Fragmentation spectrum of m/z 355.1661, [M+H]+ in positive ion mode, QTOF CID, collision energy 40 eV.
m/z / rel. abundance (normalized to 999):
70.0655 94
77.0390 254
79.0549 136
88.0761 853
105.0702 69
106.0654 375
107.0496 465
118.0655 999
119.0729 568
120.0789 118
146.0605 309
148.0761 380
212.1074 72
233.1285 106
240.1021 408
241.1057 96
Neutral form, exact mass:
354.1580
Indicative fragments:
77.0390 = phenyl
State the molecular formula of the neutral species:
C20H22N2O4
Contained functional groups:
amide; benzene ring; morpholine
What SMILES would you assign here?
O=C(COc1ccccc1)Nc1ccc(CC(=O)N2CCOCC2)cc1
Which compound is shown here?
N-{4-[2-(morpholin-4-yl)-2-oxoethyl]phenyl}-2-phenoxyacetamide
